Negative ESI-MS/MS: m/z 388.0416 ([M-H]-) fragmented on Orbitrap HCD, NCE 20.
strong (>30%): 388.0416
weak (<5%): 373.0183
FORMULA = C19H16ClNO4S
RDBE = 12
GROUPS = methoxy, aniline nitrogen, sulfonamide, benzene ring, aryl chloride
SMILES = COc1ccc(Oc2ccc(NS(=O)(=O)c3ccc(Cl)cc3)cc2)cc1
